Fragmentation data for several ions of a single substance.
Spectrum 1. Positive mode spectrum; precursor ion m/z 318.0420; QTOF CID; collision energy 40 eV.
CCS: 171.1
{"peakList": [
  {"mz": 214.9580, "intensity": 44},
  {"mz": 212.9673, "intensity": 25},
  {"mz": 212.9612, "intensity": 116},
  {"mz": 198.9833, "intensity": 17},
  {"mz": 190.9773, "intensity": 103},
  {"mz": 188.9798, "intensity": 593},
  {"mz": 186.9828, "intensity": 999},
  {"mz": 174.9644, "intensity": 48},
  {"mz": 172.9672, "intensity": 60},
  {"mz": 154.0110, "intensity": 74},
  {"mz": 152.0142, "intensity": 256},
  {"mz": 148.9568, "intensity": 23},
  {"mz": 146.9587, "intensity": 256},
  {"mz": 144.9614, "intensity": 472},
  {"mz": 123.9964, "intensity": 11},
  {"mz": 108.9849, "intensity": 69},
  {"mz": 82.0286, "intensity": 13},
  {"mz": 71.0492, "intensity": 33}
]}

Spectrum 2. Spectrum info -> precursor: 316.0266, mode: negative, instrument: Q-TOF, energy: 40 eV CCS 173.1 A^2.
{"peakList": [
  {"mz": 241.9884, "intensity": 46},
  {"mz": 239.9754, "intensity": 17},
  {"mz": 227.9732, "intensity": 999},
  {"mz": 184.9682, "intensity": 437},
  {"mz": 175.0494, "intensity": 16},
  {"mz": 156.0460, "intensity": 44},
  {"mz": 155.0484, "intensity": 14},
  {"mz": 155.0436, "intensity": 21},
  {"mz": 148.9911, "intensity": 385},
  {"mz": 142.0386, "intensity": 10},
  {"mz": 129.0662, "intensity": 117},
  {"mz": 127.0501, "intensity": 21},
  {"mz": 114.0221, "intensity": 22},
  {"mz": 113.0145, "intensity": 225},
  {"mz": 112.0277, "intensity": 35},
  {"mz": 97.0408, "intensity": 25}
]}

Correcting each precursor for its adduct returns 317.0347 from 318.0420 as [M+H]+; 317.0339 from 316.0266 as [M-H]-.
1. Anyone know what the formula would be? C12H13Cl2N3O3
2. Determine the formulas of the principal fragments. from the [M+H]+ precursor, 212.9612 C8H3Cl2N2O+, 186.9828 C7H5Cl2N2+, 144.9614 C6H3Cl2+, 108.9849 C6H2Cl+, 71.0492 C4H7O+
3. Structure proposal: c1(NCC(O)COC)nc(-c2cc(Cl)cc(Cl)c2)no1
